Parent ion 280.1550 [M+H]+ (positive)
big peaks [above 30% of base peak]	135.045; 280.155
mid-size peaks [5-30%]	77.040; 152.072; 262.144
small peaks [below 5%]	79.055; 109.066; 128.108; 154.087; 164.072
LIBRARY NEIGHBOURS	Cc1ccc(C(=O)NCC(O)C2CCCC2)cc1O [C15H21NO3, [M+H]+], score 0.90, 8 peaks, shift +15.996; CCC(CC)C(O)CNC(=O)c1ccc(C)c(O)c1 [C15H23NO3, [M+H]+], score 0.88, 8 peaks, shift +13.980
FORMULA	C15H21NO4
FRAGMENTS	262.144 C15H20NO3+, 164.072 C9H10NO2+, 152.072 C8H10NO2+, 135.045 C8H7O2+, 128.108 C7H14NO+, 77.040 C6H5+
SMILES	O=C(NCC1(CCO)CCOC1)c1occ2c1CCC2
NAME	N-{[3-(2-hydroxyethyl)oxolan-3-yl]methyl}-4H,5H,6H-cyclopenta[c]furan-1-carboxamide
INSTRUMENT	Bruker timsTOF Pro 2
COLLISION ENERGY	20/40/60 eV combined
CCS	164.2
